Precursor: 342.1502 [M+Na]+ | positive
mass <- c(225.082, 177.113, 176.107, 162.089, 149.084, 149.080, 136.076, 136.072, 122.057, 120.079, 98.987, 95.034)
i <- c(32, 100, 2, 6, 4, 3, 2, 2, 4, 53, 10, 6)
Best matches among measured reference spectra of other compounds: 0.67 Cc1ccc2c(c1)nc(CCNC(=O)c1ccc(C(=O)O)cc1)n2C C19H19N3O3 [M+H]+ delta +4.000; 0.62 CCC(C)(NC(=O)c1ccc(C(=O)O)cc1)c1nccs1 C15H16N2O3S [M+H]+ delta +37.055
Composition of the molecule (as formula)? C18H25NO2S
Which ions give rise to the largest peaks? 225.082 C11H15NO2S+, 177.113 C9H16NNaO+, 120.079 C6H11NNa+
Compound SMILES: CC(C(=O)NC1CCCCC1)S(=O)CC=Cc1ccccc1
MS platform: Bruker timsTOF Pro 2
Collision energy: 40 eV
Collision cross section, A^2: 184.3
